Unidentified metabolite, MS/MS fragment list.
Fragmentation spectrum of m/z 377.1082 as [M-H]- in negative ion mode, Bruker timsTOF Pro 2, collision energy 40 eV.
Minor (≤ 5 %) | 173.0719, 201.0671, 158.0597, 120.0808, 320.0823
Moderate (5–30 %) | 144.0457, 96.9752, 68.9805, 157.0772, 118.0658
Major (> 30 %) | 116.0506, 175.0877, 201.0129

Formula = C20H18N4O2S
Smiles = N1(C(=O)Cc2csc(-c3cccnc3)n2)c2ccccc2CC1C(=O)NC
